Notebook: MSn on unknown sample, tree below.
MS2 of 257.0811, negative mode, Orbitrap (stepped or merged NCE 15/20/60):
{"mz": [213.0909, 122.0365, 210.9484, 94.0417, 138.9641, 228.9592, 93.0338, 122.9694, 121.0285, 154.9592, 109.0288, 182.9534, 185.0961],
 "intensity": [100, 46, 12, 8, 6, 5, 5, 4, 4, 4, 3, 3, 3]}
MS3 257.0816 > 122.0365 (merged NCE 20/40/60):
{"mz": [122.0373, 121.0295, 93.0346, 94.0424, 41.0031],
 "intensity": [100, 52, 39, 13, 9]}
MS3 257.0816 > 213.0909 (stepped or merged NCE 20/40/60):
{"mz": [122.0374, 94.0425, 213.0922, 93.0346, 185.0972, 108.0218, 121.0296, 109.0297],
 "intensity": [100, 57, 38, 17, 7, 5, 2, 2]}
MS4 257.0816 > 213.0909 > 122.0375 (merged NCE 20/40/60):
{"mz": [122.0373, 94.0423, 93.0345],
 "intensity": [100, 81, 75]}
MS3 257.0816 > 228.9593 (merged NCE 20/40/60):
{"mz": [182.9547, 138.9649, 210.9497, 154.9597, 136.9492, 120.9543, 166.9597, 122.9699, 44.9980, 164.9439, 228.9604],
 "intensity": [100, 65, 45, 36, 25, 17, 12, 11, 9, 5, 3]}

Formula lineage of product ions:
C15H13O4- -(C8H7O2)-> C7H6O2-
C15H13O4- -(CO2)-> C14H13O2- -(C7H7)-> C7H6O2-
adduct	[M-H]-
formula	C15H14O4
smiles	O=C(O)Cc1ccc(OCc2ccccc2)c(O)c1
